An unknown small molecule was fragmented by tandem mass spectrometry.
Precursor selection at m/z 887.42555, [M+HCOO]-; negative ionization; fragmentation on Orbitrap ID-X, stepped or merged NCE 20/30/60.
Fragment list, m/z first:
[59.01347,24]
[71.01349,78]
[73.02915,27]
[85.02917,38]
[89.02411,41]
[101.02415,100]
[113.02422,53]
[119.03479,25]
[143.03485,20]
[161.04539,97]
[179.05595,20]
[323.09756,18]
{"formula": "C42H66O17", "groups": "lactone, alcohol, methoxy, glycoside, steroid-type tetracycle", "smiles": "COC1CC(OC2CCC3(C)C(CCC4C3CCC3(C)C(C5=CC(=O)OC5)CCC43O)C2)OC(C)C1OC1OC(COC2OC(CO)C(O)C(O)C2O)C(O)C(O)C1O", "name": "Echujin", "reported_from": "Nerium oleander"}
